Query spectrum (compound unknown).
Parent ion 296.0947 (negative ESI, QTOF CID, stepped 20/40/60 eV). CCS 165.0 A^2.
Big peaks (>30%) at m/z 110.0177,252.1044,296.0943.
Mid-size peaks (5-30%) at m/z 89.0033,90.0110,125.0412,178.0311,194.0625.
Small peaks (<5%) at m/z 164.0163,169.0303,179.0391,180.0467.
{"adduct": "[M-H]-", "formula": "C14H16FNO5", "smiles": "C(C(=O)O)C1COCCN1C(=O)c1ccc(F)c(OC)c1"}
